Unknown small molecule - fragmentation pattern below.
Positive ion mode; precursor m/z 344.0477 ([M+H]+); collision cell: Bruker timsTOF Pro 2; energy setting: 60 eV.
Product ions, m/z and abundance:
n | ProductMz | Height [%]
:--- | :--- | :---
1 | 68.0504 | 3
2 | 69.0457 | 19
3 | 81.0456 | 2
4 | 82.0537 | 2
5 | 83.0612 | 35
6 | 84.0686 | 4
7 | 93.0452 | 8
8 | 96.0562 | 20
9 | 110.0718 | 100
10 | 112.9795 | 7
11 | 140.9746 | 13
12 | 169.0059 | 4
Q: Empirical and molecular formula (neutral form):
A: C13H14ClN3O4S
Q: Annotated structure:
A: CN(c1cnn(C)c1)S(=O)(=O)c1cc2c(cc1Cl)OCCO2
Q: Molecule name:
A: 7-chloro-N-methyl-N-(1-methyl-1H-pyrazol-4-yl)-2,3-dihydro-1,4-benzodioxine-6-sulfonamide
